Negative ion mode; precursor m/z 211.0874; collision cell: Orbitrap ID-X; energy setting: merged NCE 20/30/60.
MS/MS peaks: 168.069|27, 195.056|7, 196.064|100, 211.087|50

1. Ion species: [M-H]-
2. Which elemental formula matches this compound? C13H12N2O
3. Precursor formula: C13H11N2O-
4. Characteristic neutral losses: CH3 (a methyl radical) to 196.064
5. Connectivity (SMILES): COc1ccc2c(c1)[nH]c1c(C)nccc12
6. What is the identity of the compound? Harmine
7. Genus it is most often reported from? Peganum
